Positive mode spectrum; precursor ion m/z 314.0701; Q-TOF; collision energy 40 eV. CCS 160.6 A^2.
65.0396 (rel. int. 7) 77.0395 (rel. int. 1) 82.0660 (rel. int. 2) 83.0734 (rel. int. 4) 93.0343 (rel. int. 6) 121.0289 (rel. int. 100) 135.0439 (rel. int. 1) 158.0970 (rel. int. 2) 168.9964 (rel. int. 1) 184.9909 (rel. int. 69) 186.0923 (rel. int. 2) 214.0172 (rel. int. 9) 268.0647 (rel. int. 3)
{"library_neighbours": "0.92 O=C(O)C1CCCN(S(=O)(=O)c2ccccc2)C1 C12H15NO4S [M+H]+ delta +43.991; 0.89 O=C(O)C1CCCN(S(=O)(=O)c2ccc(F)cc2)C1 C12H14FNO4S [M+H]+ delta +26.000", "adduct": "[M+H]+", "formula": "C13H15NO6S", "precursor_ion": "C13H16NO6S+", "fragments": "268.0647 C12H14NO4S+; 214.0172 C8H8NO4S+; 184.9909 C7H5O4S+; 121.0289 C7H5O2+; 93.0343 C6H5O+; 83.0734 C5H9N+; 65.0396 C5H5+", "neutral_losses": "CH2O2 (formic acid (or H2O + CO)) to 268.0647", "smiles": "O=C(O)C1CCCN(S(=O)(=O)c2cccc3c2OCO3)C1", "name": "1-(1,3-dioxaindane-4-sulfonyl)piperidine-3-carboxylic acid"}
